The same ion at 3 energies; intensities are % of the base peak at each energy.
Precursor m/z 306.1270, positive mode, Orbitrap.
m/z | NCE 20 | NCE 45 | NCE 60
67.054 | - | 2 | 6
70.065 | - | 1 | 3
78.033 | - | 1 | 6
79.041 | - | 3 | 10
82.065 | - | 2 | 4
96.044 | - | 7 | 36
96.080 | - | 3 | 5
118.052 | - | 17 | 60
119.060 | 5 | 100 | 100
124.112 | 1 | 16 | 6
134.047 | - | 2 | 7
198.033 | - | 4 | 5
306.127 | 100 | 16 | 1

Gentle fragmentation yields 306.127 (C15H20N3O2S+) as the main ion, while stronger fragmentation makes 119.060 (C7H7N2+) the main ion.
1. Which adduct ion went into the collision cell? [M+H]+
2. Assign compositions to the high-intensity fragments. 124.112 C8H14N+; 119.060 C7H7N2+; 118.052 C7H6N2+
3. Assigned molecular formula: C15H19N3O2S
4. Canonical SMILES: c1nc2ccccn2c1S(=O)(=O)N1CCCC(C2CC2)C1
